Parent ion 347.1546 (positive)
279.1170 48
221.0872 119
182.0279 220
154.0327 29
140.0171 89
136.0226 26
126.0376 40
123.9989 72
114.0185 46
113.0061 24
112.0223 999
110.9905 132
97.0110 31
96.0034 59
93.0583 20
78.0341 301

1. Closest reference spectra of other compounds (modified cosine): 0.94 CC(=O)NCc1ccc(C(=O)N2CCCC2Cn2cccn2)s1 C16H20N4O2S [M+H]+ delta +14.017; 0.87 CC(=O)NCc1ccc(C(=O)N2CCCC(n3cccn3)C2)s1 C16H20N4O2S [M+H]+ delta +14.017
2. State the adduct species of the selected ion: [M+H]+
3. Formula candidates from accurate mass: C12H17F3N8O (-1.2 ppm), C16H27ClN2O2S (-2.5 ppm), C11H21F3N4O5 (+2.7 ppm), C17H22N4O2S (+2.8 ppm), C10H25ClFN6O2P (+7.0 ppm); 69 CHNOPSFCl formulas within 10 ppm
4. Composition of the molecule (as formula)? C17H22N4O2S
5. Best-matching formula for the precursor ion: C17H23N4O2S+
6. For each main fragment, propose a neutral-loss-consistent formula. 221.0872 C10H13N4S+, 182.0279 C8H8NO2S+, 112.0223 C5H6NS+, 110.9905 C5H3OS+, 78.0341 C5H4N+
7. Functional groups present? amide, piperidine, thiophene, pyrazole
8. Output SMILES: CC(=O)NCc1ccc(C(=O)N2CCCCC2Cn2cccn2)s1
9. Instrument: Bruker timsTOF Pro 2
10. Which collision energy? 60 eV
11. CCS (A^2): 183.6
